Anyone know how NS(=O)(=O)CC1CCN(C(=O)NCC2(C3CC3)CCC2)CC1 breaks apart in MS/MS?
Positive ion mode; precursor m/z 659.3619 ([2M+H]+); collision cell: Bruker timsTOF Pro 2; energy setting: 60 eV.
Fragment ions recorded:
strong (over 30%) | 205.065
medium (5 to 30%) | 188.038, 124.076, 82.066, 179.086, 162.059, 81.070
weak (up to 5%) | 98.097
